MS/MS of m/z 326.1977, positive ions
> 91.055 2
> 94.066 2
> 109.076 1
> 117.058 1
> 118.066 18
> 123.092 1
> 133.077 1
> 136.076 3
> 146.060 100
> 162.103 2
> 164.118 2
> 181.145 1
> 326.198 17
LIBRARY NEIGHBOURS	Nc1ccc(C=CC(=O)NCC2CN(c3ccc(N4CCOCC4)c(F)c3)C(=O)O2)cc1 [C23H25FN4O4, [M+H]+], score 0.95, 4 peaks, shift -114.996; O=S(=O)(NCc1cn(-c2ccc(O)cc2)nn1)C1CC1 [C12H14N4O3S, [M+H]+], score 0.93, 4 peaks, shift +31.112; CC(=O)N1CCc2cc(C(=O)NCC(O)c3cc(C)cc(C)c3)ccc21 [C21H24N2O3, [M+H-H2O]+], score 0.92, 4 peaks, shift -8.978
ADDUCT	[M+H]+
NEUTRAL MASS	325.1903
CANDIDATE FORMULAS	C18H23N5O (+0.5 ppm), C14H28FNO6 (+1.1 ppm), C17H27NO5 (+4.6 ppm); 10 CHNOPSFCl formulas within 5 ppm
FORMULA	C18H23N5O
FRAGMENTS	118.066 C8H8N+
SMILES	CN1CC(NC(=O)c2ccc3c(c2)CCN3)C(c2cncn2C)C1
INSTRUMENT	Orbitrap ID-X
COLLISION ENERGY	stepped or merged NCE 20/30/60
